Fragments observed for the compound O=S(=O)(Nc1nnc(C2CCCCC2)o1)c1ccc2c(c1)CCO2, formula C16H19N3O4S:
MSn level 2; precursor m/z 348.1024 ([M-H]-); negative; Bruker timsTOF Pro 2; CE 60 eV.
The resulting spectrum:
strong (>30%): 223.0181 118.0428
medium (5-30%): 119.0504 [C8H7O-] 103.9684 134.0374 183.0121 [C8H7O3S-] 158.0485 159.0556 182.0037 [C6H4N3O2S-] 144.0455
